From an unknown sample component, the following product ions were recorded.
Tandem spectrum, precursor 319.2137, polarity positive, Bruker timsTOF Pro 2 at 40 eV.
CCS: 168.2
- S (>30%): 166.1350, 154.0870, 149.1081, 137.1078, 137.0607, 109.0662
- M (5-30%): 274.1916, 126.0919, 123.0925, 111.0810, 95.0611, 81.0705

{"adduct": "[M+H]+", "formula": "C17H26N4O2", "smiles": "CC1(C)Cc2[nH]ncc2CN(C(=O)CCC2(C)CCC(=O)N2)C1"}
